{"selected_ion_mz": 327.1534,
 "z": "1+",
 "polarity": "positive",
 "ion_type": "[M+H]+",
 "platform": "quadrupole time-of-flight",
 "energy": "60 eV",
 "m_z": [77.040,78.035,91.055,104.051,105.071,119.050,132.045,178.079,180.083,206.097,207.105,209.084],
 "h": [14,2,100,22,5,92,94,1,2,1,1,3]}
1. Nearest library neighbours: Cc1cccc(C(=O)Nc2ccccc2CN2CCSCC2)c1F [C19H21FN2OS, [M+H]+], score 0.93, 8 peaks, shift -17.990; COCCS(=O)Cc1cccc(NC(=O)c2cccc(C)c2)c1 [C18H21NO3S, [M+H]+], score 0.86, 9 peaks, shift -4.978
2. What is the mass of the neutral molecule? 326.1453
3. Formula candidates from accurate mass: C9H23N6O5P (-1.9 ppm), C19H22N2OS (+2.6 ppm), C19H19FN2O2 (+9.4 ppm); 45 CHNOPSFCl formulas within 10 ppm
4. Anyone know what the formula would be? C19H22N2OS
5. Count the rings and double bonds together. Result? 10
6. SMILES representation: Cc1ccc(C(=O)Nc2ccccc2CN2CCSCC2)cc1
